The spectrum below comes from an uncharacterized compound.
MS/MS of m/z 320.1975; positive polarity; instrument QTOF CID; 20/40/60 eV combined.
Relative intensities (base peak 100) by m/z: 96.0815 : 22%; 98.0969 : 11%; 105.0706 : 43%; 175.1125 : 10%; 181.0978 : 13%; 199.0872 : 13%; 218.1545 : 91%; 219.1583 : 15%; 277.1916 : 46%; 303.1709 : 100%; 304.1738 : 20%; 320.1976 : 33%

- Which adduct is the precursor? [M+H]+
- Top-ranked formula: C17H25N3O3
- What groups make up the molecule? amide; tertiary amine; urea; benzene ring; piperidine
- Proposed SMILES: Cc1ccc(C)c(OC2CCN(CCC(=O)NC(N)=O)CC2)c1
